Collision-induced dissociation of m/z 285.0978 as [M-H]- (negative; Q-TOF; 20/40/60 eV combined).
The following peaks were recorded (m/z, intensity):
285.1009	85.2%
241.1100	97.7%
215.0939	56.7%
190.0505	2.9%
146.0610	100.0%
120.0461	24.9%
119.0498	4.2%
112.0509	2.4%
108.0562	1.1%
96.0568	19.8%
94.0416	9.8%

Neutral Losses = CO2 (carbon dioxide) to 241.1100
Formula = C14H14N4O3
Smiles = Cc1nnc2n1CCN(C(=O)c1cccc(C(=O)O)c1)C2
